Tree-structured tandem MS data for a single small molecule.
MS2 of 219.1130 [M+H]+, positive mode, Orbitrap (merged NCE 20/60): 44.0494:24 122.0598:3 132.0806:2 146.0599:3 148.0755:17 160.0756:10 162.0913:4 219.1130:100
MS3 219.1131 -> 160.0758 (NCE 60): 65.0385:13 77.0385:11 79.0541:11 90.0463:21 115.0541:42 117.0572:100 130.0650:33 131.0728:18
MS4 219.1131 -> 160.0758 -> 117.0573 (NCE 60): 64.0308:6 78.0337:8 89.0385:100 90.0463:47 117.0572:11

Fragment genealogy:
C12H15N2O2+ -(C2H5NO)-> C10H10NO+ -(C2H3O)-> C8H7N+
Formula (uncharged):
C12H14N2O2
Class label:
Lupin alkaloids
Please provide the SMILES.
O=CN1CC2CC(C1)c1cccc(=O)n1C2
Library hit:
N-Formylcytisine
